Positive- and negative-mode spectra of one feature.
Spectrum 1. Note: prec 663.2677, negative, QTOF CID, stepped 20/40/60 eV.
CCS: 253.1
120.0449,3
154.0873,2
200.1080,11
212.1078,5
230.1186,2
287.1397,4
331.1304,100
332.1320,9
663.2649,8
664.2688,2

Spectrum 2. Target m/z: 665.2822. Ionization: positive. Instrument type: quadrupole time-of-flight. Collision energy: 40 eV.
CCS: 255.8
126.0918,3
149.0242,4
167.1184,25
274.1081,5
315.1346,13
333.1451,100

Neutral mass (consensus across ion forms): 332.1375 from 663.2677 as [2M-H]-, 332.1375 from 665.2822 as [2M+H]+
FORMULA	C17H20N2O5
FRAGMENTS	from the [2M+H]+ precursor, 333.1451 C17H21N2O5+; 315.1346 C17H19N2O4+; 274.1081 C15H16NO4+; 167.1184 C9H15N2O+; 149.0242 C8H5O3+
SMILES	C(=O)(NC)C12CCOCC1CN(C(=O)c1cccc(C(=O)O)c1)C2
